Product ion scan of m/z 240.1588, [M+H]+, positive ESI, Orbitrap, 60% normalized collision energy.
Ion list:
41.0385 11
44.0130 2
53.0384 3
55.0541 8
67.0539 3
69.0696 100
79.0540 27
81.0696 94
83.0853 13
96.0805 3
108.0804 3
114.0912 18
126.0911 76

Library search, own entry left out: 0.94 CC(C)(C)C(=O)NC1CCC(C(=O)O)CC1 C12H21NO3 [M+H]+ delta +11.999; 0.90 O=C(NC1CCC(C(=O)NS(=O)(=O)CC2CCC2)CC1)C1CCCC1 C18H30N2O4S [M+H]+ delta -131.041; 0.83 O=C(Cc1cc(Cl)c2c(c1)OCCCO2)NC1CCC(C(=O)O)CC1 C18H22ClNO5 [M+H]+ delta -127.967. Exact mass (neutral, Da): 239.1521. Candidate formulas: C8H22ClN5O (+1.0 ppm), C11H23F2NS (-1.7 ppm), C7H22N5O2P (+1.7 ppm), C13H21NO3 (-2.6 ppm), C6H18FN7O2 (+3.9 ppm). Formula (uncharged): C13H21NO3. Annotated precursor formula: C13H22NO3+. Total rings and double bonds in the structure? 4. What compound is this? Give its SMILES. O=C(O)C1CCC(NC(=O)C2CCCC2)CC1.
